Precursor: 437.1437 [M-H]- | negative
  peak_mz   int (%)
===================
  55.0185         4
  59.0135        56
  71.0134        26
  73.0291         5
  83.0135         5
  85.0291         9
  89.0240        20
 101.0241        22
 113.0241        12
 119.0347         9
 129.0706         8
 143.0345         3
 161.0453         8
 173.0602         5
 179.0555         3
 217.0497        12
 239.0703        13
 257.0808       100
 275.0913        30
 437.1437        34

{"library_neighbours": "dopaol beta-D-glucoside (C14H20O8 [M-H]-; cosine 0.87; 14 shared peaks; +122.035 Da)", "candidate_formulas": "C17H34Cl2F2N2S2 (+0.3 ppm), C22H27FO6S (-0.6 ppm), C14H30F3N4O2PS2 (+2.3 ppm), C21H26O10 (-3.7 ppm), C17H23ClN8O4 (-4.8 ppm); 126 CHNOPSFCl formulas within 5 ppm", "formula": "C21H26O10", "fragments": "275.0913 C15H15O5-, 257.0808 C15H13O4-, 59.0135 C2H3O2-", "class": "Benzopyrans / 1-benzopyrans", "np_class": "Polyketides > Chromanes", "smiles": "c12cc3c(c(O)c1c(=O)cc(C)o2)CC(C(C)(C)OC1OC(CO)C(O)C(O)C1O)O3", "name": "Monnieriside g", "reported_from": "Cnidium monnieri", "instrument": "Orbitrap ID-X", "collision_energy": "merged NCE 20/30/60"}
